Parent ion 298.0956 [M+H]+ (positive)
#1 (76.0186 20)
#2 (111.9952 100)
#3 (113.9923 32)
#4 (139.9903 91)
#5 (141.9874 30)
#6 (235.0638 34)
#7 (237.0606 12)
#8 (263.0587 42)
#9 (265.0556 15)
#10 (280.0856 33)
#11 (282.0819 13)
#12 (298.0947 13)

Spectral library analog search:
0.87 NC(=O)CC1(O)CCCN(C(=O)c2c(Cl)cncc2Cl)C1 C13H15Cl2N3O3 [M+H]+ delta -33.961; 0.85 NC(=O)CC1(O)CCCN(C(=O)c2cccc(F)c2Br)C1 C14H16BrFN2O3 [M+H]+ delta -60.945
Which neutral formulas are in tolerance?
C10H19NO7S (+0.3 ppm), C13H16ClN3O3 (+1.0 ppm), C12H8FN9 (-1.2 ppm), C7H17ClN7O2P (+4.5 ppm), C11H21ClNO4P (-4.5 ppm); 35 CHNOPSFCl formulas within 10 ppm
Formula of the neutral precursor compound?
C13H16ClN3O3
Any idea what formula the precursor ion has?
C13H17ClN3O3+
Annotate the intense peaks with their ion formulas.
280.0856 C13H15ClN3O2+; 263.0587 C13H12ClN2O2+; 235.0638 C12H12ClN2O+; 139.9903 C6H3ClNO+; 111.9952 C5H3ClN+
Determine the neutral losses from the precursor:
H2O (water) to 280.0856
Structure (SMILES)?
NC(=O)CC1(O)CCCN(C(=O)c2cncc(Cl)c2)C1
Compound:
2-[1-(5-chloropyridine-3-carbonyl)-3-hydroxypiperidin-3-yl]acetamide
Which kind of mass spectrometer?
Bruker timsTOF Pro 2
Energy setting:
stepped 20/40/60 eV
CCS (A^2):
165.2
